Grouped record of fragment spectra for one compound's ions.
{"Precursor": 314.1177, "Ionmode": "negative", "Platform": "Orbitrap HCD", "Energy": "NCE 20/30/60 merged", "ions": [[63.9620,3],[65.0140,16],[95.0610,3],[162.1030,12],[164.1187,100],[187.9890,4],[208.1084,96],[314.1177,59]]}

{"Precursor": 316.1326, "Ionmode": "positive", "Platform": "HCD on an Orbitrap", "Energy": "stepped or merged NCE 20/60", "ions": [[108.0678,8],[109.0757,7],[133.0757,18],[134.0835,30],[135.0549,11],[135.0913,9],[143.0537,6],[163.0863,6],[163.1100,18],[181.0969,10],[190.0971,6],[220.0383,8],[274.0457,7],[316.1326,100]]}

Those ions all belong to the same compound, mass 315.1250 from 314.1177 as [M-H]-; 315.1253 from 316.1326 as [M+H]+.
Which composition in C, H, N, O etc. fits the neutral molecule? C13H21N3O4S
Assign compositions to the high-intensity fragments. from the [M+H]+ precursor, 181.0969 C9H13N2O2+; 163.1100 C9H13N3+; 135.0549 C7H7N2O+; 134.0835 C8H10N2+; 133.0757 C8H9N2+
Predicted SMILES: CCCS(=O)(=O)N1CCCC(c2nc(C(=O)O)c(C)[nH]2)C1
